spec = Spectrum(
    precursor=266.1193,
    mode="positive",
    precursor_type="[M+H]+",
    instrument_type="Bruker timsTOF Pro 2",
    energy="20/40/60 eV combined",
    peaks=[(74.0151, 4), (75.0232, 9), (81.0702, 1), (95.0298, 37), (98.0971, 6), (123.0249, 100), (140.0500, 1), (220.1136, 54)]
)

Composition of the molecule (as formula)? C14H16FNO3
Proposed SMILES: O=C(NC1(C(=O)O)CCCCC1)c1ccccc1F
Compound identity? 1-(2-fluorobenzamido)cyclohexane-1-carboxylic acid
